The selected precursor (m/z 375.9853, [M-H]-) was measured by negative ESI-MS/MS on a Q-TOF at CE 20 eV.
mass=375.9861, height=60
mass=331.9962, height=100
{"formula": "C13H16BrNO5S", "smiles": "C1CCC(C(=O)O)CN1S(=O)(=O)c1cc(Br)cc(OC)c1"}
